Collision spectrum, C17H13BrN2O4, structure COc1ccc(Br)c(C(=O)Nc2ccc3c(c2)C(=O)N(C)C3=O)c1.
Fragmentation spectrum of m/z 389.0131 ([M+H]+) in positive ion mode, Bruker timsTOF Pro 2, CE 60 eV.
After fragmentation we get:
78.047 [100] <C6H6+>
154.949 [63] <C6H4Br+>
169.937 [91] <C6H3BrO+>
184.960 [50] <C7H6BrO+>
